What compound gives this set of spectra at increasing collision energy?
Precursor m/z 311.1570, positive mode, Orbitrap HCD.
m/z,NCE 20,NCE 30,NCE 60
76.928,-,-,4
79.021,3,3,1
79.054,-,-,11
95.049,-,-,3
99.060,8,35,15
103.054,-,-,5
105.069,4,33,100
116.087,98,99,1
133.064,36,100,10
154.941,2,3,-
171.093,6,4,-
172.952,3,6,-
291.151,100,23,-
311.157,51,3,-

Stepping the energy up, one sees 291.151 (C16H20FN2O2+) lose its lead to 105.069 (C8H9+).
Which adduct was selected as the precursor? [M+H]+
Label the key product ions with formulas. 291.151 C16H20FN2O2+; 133.064 C9H9O+; 116.087 C6H11FN+; 105.069 C8H9+; 99.060 C6H8F+; 79.054 C6H7+
Based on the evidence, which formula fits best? C16H20F2N2O2
Translate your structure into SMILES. O=C(NCc1ccc2c(c1)COC2)NC1CCC(F)(F)CC1
